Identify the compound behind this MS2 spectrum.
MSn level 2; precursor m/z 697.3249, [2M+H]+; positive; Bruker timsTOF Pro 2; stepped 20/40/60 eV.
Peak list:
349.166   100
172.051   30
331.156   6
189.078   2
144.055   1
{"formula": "C20H20N4O2", "groups": "amide, alcohol, benzene ring, pyrrolidine", "smiles": "n1cnn(-c2cccc(C(=O)N3CCC(CO)(c4ccccc4)C3)c2)c1"}
